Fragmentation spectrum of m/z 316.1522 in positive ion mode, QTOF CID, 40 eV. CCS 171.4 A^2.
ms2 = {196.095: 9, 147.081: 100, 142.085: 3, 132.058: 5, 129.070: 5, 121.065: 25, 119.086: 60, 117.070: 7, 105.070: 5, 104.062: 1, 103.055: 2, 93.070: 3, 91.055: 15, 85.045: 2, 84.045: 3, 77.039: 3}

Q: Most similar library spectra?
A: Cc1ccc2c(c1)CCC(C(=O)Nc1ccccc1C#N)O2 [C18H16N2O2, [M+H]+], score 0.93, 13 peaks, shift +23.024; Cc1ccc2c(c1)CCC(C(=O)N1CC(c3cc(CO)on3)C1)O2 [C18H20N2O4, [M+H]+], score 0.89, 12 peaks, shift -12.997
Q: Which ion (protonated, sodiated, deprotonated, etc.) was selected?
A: [M+H]+
Q: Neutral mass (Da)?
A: 315.1446
Q: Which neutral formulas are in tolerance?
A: C11H26FN3O2S2 (-0.4 ppm), C16H20F3NO2 (+1.0 ppm), C16H23F2NOS (-6.1 ppm), C10H23ClFN5O3 (-7.7 ppm), C16H26ClNOS (+8.1 ppm); 37 CHNOPSFCl formulas within 10 ppm
Q: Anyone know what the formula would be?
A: C16H20F3NO2
Q: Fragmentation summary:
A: 121.065 C8H9O+; 119.086 C9H11+; 91.055 C7H7+
Q: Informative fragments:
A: 91.055 = benzyl/tropylium, 77.039 = phenyl
Q: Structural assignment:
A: CC(C)(CNC(=O)C1CCc2cc(C)ccc2O1)C(F)(F)F
